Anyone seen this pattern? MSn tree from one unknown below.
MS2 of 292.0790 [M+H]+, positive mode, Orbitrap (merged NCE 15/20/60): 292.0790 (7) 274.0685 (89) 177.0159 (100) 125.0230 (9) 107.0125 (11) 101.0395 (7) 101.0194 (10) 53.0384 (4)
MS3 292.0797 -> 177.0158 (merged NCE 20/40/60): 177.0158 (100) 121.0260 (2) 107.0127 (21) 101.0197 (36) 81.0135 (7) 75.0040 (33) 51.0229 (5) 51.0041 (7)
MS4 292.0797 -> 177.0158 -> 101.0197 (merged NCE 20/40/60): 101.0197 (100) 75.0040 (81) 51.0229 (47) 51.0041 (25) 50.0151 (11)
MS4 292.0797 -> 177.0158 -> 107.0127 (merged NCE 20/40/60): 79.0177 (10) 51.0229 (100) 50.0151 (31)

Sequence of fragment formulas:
C12H13F3NO4+ -(C5H9NO2)-> C7H4F3O2+ -(C2HFO2)-> C5H3F2+
C12H13F3NO4+ -(C5H9NO2)-> C7H4F3O2+ -(CHF3)-> C6H3O2+
Composition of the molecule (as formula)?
C12H12F3NO4
Proposed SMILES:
Cc1occ(C(F)(F)F)c1C(=O)NCC1(C(=O)O)CC1
